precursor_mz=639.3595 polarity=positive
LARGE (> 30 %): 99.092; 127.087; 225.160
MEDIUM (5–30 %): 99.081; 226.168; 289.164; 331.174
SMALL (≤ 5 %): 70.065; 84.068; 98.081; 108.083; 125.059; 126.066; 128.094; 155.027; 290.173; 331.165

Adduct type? [2M+Na]+. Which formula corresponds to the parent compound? C15H24N4O3. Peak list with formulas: 225.160 C12H21N2O2+, 127.087 C6H11N2O+, 99.092 C5H11N2+. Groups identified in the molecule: amide; tertiary amine; piperazine. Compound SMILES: Cc1nc(CN2CCN(C(=O)C3CCCOC3C)CC2)no1. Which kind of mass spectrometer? Bruker timsTOF Pro 2. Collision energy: 60 eV. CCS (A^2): 259.5.
